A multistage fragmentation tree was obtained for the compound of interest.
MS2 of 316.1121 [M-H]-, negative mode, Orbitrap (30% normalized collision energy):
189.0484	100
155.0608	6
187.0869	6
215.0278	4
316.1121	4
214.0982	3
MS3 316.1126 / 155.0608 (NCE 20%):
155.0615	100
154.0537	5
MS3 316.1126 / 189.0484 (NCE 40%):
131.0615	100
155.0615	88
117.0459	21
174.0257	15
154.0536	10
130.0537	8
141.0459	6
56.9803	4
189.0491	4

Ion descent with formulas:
C16H18N3O2S-, minus C6H9NO2 gives C10H9N2S-
{"formula": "C16H19N3O2S", "smiles": "c1(-c2ncccc2NC(=O)N2CCCC2CO)ccc(C)s1"}
